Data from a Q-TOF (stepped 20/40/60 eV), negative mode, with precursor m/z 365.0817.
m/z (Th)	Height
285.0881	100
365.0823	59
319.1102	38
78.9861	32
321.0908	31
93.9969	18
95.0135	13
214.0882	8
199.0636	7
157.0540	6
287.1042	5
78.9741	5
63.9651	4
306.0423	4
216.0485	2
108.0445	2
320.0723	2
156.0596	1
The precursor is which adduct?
[M-H]-
Theoretical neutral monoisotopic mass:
366.0886
Proposed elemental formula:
C16H18N2O6S
What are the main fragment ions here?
321.0908 C15H17N2O4S-, 287.1042 C15H15N2O4-, 285.0881 C15H13N2O4-, 214.0882 C13H12NO2-, 95.0135 C5H3O2-, 93.9969 CH4NO2S-, 78.9861 CH3O2S-, 78.9741 HNO2S-
Neutral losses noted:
CO2 (carbon dioxide) to 321.0908
Assigned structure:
CN(Cc1ccc(C(=O)O)cc1)C(=O)c1ccc(CNS(C)(=O)=O)o1
